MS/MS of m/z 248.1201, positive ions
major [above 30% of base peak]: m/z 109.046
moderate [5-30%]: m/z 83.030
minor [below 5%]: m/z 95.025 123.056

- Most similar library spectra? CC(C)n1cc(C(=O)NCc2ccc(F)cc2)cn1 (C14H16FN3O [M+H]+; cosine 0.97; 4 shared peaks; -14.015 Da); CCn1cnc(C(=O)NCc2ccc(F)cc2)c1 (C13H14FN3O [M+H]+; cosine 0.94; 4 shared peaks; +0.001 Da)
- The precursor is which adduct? [M+H]+
- Monoisotopic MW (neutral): 247.1121
- Formulas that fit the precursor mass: C10H15F2N3O2 (-1.7 ppm), C13H14FN3O (+3.0 ppm), C7H16F3N3O3 (-6.3 ppm); 11 CHNOPSFCl formulas within 10 ppm
- Assigned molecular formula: C13H14FN3O
- Ion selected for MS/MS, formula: C13H15FN3O+
- Fragment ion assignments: 123.056 C6H7N2O+; 109.046 C7H6F+; 95.025 C4H3N2O+
- SMILES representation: CCn1cc(C(=O)NCc2ccc(F)cc2)cn1
- Instrument: Bruker timsTOF Pro 2
- Collision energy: 40 eV
- CCS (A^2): 158.2
